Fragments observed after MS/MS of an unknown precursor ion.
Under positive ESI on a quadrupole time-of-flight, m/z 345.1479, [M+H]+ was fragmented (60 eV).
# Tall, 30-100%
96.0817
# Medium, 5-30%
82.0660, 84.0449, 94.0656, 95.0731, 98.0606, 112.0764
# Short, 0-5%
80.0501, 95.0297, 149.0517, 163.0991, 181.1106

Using [M+H]+, the arithmetic 345.1479 - 1.0073 gives 344.1406 Da for M.
Of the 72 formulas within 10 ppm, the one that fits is C16H17FN6O2 (+2.7 ppm, RDBE 11).
So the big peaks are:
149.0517 C8H6FN2+, loss of C8H12N4O2
112.0764 C6H10NO+, loss of C10H8FN5O
98.0606 C5H8NO+, loss of C11H10FN5O
96.0817 C6H10N+, loss of C10H8FN5O2
94.0656 C6H8N+, loss of C10H10FN5O2
84.0449 C4H6NO+, loss of C12H12FN5O
82.0660 C5H8N+, loss of C11H10FN5O2
Structure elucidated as OC1(Cn2ccnn2)CCN(Cc2nc(-c3ccc(F)cc3)no2)C1; its formula is C16H17FN6O2.
